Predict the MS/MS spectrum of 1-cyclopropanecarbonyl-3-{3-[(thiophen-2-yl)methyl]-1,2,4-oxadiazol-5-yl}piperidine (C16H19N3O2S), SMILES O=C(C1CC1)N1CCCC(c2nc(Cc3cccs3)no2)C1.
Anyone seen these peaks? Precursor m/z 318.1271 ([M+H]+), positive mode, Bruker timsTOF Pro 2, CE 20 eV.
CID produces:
97.0116 14 C5H5S+
112.0765 5 C6H10NO+
139.0337 3 C6H7N2S+
152.1079 7 C9H14NO+
180.1029 13
233.0752 8 C12H13N2OS+
250.1014 84 C12H16N3OS+
318.1274 100 C16H20N3O2S+
Collision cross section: 166.5
